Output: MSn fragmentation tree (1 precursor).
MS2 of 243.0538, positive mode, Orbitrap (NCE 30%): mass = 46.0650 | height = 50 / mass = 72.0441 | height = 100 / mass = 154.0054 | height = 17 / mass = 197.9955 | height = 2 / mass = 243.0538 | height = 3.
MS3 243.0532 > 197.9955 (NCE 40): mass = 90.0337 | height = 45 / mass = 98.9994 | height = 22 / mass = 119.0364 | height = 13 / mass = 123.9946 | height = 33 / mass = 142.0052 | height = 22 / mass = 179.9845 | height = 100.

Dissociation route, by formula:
C10H12ClN2O3+ -(C2H7N)-> C8H5ClNO3+
{"adduct": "[M+H]+", "formula": "C10H11ClN2O3", "smiles": "CN(C)C(=O)Nc1ccc(C(=O)O)c(Cl)c1", "name": "2-chloro-4-[(dimethylcarbamoyl)amino]benzoic acid"}
